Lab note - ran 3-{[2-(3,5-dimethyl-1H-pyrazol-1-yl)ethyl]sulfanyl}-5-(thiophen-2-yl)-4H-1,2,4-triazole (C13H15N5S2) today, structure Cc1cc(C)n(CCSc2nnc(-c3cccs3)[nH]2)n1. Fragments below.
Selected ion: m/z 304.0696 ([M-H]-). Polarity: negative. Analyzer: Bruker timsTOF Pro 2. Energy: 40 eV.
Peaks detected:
peaks = {208.0009: (19, "C8H6N3S2-"), 181.9849: (100, "C6H4N3S2-"), 180.9774: (10, "C6H3N3S2-"), 152.9707: 21, 151.9628: 18, 150.0129: (20, "C6H4N3S-"), 120.9990: (3, "C6H3NS-"), 95.0611: (64, "C5H7N2-")}
CCS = 174.0
